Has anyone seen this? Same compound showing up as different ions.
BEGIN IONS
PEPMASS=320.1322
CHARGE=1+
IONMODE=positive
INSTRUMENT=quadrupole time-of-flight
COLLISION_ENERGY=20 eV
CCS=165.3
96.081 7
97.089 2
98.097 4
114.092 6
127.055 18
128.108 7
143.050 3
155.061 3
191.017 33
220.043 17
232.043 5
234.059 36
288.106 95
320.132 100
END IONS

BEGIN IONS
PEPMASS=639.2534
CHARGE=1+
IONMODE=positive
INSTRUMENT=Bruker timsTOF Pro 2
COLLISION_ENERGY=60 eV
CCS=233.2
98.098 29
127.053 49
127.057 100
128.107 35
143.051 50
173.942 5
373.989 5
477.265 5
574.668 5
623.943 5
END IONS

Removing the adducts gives 319.1249 from 320.1322 as [M+H]+; 319.1231 from 639.2534 as [2M+H]+.
formula	C17H21NO3S
fragments	from the [M+H]+ precursor, 288.106 C16H18NO2S+; 234.059 C12H12NO2S+; 220.043 C11H10NO2S+; 191.017 C10H7O2S+; 127.055 C10H7+
smiles	COCC1CCCN(S(=O)(=O)c2cccc3ccccc23)C1
